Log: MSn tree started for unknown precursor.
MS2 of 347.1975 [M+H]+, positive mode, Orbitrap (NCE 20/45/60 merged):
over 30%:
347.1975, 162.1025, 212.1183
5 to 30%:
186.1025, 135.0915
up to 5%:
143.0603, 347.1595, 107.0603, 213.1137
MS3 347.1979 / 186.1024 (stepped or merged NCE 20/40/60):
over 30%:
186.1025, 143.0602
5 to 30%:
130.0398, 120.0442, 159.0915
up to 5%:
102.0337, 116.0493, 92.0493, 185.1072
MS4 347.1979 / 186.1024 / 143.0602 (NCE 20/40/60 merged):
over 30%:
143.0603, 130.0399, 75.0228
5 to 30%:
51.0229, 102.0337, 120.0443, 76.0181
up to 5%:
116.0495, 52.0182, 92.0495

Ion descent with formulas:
C20H23N6+, minus C9H11N3 gives C11H12N3+, minus C2H5N gives C9H7N2+
Molecular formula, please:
C20H22N6
Structural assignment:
Cc1nc2ccccc2nc1N1CCN(c2ncnc3c2CCC3)CC1
